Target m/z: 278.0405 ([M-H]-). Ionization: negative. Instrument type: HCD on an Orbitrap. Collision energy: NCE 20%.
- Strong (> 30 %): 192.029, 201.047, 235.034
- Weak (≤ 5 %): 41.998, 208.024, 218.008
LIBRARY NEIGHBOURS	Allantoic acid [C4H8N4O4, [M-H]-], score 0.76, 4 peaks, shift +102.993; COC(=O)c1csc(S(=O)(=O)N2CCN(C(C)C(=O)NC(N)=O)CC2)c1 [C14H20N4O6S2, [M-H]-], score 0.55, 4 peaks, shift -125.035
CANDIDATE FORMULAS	C12H10FN3O2S (0.0 ppm), C10H4F3N7 (-0.9 ppm), C7H13F3NO5P (-2.0 ppm), C10H12F2NO4P (+2.1 ppm), C7H5F4N7O (-5.0 ppm); 22 CHNOPSFCl formulas within 5 ppm
FORMULA	C12H10FN3O2S
FRAGMENTS	235.034 C11H8FN2OS-, 192.029 C10H7FNS-
DIAGNOSTIC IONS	41.998 = cyanate
CLASS	Thiophenes / Thiophene carboxylic acids and derivatives
NAME	TPCA-1
SMILES	c1cc(F)ccc1-c1cc(C(N)=O)c(NC(N)=O)s1
